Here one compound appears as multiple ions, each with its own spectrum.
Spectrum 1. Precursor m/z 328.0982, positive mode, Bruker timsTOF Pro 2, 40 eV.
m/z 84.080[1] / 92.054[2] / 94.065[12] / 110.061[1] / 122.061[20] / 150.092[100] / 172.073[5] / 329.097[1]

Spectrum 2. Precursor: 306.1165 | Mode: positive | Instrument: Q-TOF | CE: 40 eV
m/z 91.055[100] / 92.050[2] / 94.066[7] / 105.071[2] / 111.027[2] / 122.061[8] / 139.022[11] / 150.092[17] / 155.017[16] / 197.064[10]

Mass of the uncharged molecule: 305.1090 from 328.0982 as [M+Na]+, 305.1092 from 306.1165 as [M+H]+.
Empirical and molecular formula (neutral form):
C16H19NO3S
Fragment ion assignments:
from the [M+H]+ precursor, 197.064 C10H13O2S+, 155.017 C7H7O2S+, 150.092 C9H12NO+, 139.022 C7H7OS+, 91.055 C7H7+
What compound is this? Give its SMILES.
Cc1cccc(S(=O)(=O)CCCn2ccc(C)cc2=O)c1
